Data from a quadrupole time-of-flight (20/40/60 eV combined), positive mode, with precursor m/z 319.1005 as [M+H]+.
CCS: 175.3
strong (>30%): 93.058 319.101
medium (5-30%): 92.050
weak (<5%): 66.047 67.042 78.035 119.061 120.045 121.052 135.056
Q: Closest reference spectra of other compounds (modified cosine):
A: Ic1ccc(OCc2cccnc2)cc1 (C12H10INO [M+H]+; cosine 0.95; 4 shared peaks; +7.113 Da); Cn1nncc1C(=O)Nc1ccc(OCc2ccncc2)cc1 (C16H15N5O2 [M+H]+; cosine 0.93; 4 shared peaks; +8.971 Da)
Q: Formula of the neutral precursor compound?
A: C15H12F2N4O2
Q: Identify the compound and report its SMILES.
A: Cc1cc(-c2nc(-c3cccnc3OCC(F)F)no2)ccn1
